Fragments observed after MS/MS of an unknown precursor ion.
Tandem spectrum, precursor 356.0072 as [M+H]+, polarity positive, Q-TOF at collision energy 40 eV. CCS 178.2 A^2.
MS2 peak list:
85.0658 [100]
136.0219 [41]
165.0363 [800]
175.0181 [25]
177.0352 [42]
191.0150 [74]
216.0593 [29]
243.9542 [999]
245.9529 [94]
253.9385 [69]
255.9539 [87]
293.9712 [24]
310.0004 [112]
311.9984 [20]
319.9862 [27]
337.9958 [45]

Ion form [M+H]+; neutral M computed as 356.0072 - 1.0073 = 354.9999.
The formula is C13H14BrN3O2S (+2.6 ppm, RDBE 8).
Observed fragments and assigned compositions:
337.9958 C13H13BrN3OS+, loss of water (H2O)
310.0004 C12H13BrN3S+, loss of CH2O2
255.9539 C8H7BrN3S+, loss of C5H8O2
253.9385 C8H5BrN3S+, loss of C5H10O2
243.9542 C7H7BrN3S+, loss of C6H8O2
85.0658 C5H9O+, loss of C8H6BrN3OS
Parts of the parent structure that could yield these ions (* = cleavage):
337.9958 *CCC(CC*)C(=O)Nc1cc(-c2ccc(Br)s2)n[nH]1
243.9542 *Nc1cc(-c2ccc(Br)s2)n[nH]1
85.0658 *C1CCOCC1
Assigned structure c1(NC(=O)C2CCOCC2)cc(-c2ccc(Br)s2)n[nH]1; molecular formula C13H14BrN3O2S.
